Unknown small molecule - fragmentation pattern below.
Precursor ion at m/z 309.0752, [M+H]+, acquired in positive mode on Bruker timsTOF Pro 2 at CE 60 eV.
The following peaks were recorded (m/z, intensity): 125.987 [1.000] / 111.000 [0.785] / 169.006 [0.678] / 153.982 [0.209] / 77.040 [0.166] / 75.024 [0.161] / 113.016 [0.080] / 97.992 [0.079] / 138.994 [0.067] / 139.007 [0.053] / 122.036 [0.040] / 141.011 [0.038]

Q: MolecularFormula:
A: C13H13ClN4O3
Q: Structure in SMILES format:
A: COc1cc(Cl)ccc1C(=O)Nc1ccn(CC(N)=O)n1
